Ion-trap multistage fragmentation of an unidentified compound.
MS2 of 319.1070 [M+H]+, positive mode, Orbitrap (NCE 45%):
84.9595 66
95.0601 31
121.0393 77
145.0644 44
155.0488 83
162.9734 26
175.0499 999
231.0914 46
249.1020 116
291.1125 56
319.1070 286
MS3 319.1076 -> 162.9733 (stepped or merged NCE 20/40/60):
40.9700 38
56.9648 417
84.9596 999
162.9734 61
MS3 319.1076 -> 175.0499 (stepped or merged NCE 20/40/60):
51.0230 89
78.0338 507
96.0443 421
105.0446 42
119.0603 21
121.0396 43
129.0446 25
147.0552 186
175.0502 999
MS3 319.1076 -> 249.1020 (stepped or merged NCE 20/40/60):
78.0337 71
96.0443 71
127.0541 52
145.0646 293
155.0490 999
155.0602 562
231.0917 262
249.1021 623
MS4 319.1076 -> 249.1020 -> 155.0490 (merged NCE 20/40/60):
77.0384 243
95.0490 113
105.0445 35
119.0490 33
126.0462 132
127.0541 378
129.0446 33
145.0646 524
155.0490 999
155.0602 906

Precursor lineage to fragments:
C19H15N2O3+ -(C10H8O)-> C9H7N2O2+
C19H15N2O3+ -(C3H2O2)-> C16H13N2O+ -(C5H6N2)-> C11H7O+
formula	C19H14N2O3
name	11-(3-pyridinyl)-11-azatetracyclo[6.5.2.0~2,7~.0~9,13~]pentadeca-2,4,6-triene-10,12,14-trione
smiles	O=C1C2C3C(=O)CC(c4ccccc43)C2C(=O)N1c1cccnc1
